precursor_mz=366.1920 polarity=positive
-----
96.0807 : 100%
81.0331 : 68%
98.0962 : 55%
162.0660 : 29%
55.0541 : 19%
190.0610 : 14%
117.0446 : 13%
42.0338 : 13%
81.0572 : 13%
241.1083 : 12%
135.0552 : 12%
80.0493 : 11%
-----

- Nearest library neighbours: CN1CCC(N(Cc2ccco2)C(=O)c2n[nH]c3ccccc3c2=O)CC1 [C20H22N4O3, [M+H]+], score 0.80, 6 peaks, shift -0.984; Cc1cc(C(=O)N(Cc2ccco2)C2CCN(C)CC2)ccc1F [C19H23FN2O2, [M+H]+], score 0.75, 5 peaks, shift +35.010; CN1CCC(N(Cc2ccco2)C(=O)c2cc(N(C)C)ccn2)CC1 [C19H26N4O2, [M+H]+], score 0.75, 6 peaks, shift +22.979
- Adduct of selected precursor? [M+H]+
- Formulas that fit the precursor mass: C20H23N5O2 (-1.2 ppm), C19H27NO6 (+2.4 ppm), C15H26F3N5S (-3.8 ppm), C14H29Cl2N7 (-3.9 ppm); 20 CHNOPSFCl formulas within 5 ppm
- Identify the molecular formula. C20H23N5O2
- What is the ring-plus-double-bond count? 12
- Translate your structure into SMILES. CN1CCC(N(Cc2ccco2)C(=O)c2cccc(-n3cccn3)n2)CC1
- Which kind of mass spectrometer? Orbitrap ID-X, MSn scans merged into one pseudo-MS2
- CE: merged NCE 20/30/40/60
